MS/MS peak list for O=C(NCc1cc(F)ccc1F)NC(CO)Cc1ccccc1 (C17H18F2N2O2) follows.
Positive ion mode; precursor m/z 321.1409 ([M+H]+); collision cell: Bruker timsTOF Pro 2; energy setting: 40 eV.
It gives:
                  mz    RelativeIntensity
             91.0544                  100
            105.0699                    7
            115.0551                    3
            117.0701                   35
            127.0354                    7
            152.1072                    4
